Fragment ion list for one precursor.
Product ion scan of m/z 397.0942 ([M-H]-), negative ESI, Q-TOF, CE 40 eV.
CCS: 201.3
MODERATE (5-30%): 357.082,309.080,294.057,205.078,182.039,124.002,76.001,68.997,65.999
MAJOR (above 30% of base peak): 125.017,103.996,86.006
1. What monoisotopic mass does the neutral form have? 398.1009
2. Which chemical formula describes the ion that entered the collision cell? C19H17ClF3N2O2-
3. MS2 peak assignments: 357.082 C19H15ClFN2O2-; 309.080 C18H14ClN2O-; 205.078 C11H10FN2O-; 125.017 C7H6Cl-; 124.002 C3HF3NO-; 76.001 C2F2N-; 68.997 CF3-
4. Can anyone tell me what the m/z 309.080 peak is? C18H14ClN2O-
5. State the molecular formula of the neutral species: C19H18ClF3N2O2
6. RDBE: 10
7. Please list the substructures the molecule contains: amide, benzene ring, trifluoromethyl, aryl chloride
8. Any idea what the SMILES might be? CN(Cc1ccc(C(=O)NCC(F)(F)F)cc1)C(=O)Cc1ccc(Cl)cc1
